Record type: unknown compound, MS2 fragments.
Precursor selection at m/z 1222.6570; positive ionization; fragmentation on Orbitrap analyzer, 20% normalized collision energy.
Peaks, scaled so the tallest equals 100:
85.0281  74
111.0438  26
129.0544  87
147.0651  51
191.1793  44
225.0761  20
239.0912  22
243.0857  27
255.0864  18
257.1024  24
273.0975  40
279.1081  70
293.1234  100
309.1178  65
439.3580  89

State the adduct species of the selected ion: [M+NH4]+. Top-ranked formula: C59H96O25. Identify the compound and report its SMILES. C(=O)(OC1OC(CO)C(OC2OC(C)C(O)C(O)C2O)C(O)C1O)C12CCC(C)(C)CC1C1=CCC3C4(C)CCC(OC5OCC(O)C(O)C5OC5OC(CO)C(O)C(O)C5OC5OC(C)C(O)C(O)C5O)C(C)(C)C4CCC3(C)C1(C)CC2.
